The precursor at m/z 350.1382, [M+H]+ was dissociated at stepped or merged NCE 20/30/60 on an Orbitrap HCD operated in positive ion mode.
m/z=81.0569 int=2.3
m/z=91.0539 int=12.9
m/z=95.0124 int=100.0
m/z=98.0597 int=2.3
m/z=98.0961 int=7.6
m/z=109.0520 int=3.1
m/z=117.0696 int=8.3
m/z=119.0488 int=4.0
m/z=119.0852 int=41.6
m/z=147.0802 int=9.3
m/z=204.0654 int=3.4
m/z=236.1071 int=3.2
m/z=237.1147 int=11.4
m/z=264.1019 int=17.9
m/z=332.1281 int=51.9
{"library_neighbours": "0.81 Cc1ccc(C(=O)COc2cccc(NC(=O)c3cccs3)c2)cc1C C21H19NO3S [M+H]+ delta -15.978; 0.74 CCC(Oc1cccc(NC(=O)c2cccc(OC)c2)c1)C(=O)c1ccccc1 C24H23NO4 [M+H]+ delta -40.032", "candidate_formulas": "C19H21F2NOS (-0.8 ppm), C21H19NO4 (-1.4 ppm), C13H24Cl2F3N3 (+2.8 ppm), C15H28NO2PS2 (+2.9 ppm); 36 CHNOPSFCl formulas within 5 ppm", "formula": "C21H19NO4", "smiles": "Cc1ccc(C(=O)C(C)Oc2cccc(NC(=O)c3ccco3)c2)cc1"}
